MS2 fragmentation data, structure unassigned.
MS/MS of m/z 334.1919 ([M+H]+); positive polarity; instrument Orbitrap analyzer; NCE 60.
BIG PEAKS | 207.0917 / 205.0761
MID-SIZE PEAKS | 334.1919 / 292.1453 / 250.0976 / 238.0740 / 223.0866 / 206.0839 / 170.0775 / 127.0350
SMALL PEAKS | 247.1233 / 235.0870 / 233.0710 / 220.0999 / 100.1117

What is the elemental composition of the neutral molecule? C21H23N3O. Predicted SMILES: CCCN(CCC)C(=O)c1cc(-c2ccccn2)nc2ccccc12.
